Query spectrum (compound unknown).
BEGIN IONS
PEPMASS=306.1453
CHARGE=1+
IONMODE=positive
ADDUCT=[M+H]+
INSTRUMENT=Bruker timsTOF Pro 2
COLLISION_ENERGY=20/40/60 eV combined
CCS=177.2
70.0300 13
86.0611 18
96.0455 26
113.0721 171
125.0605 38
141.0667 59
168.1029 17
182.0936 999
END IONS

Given [M+H]+, one obtains M = 306.1453 - 1.0073 = 305.1380 Da.
With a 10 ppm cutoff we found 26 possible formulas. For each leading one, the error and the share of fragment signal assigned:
C15H19N3O4 +1.5 ppm, 100%
C12H20FN3O5 -2.2 ppm, 100%
C10H20ClN7O2 +4.3 ppm, 100%
C9H20N7O3P +4.9 ppm, 100%
C12H23N3O4S -9.5 ppm, 100%
Tie-break: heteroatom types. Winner C15H19N3O4 (+1.5 ppm, RDBE 8); runner-up C12H20FN3O5 needs more element kinds.
So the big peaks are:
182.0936 C8H12N3O2+, loss of C7H8O2
141.0667 C6H9N2O2+, loss of C9H11NO2
125.0605 C7H9O2+, loss of C8H11N3O2
113.0721 C5H9N2O+, loss of C10H11NO3
Substructure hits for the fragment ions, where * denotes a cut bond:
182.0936 *CCNC(=O)Nc1c(C)noc1C
141.0667 *C(=O)Nc1c(C)noc1C
125.0605 *Oc1cccc(OC)c1
113.0721 *Nc1c(C)noc1C
Identification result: 3-(3,5-dimethyl-1,2-oxazol-4-yl)-1-[2-(3-methoxyphenoxy)ethyl]urea (C15H19N3O4) with SMILES COc1cccc(OCCNC(=O)Nc2c(C)noc2C)c1.
